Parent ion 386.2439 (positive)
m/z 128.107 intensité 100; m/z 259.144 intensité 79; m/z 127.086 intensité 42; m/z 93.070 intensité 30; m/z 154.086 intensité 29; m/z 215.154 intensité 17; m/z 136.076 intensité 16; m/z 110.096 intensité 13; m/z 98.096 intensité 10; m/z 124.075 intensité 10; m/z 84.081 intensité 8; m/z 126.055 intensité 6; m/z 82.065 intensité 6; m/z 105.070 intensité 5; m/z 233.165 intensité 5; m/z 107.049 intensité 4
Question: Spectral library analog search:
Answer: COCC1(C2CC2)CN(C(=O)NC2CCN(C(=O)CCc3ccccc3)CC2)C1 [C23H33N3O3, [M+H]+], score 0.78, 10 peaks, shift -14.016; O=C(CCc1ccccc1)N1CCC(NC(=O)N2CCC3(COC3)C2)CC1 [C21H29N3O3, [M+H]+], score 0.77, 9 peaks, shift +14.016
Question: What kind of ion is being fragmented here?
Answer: [M+H]+
Question: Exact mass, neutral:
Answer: 385.2365
Question: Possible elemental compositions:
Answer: C22H31N3O3 (+0.2 ppm), C14H35N5O5S (+1.9 ppm), C16H32N7O2P (+2.9 ppm), C15H28FN9O2 (+4.2 ppm), C12H32FN9O2S (-4.5 ppm); 22 CHNOPSFCl formulas within 5 ppm
Question: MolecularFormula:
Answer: C22H31N3O3
Question: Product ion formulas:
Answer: 259.144 C15H19N2O2+, 154.086 C8H12NO2+, 128.107 C7H14NO+, 127.086 C6H11N2O+, 93.070 C7H9+
Question: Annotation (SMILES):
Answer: C1CC2(CCO2)CCN1C(=O)NC1CCN(C(=O)CCc2ccccc2)CC1
Question: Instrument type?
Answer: Orbitrap ID-X
Question: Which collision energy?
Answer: NCE 30%
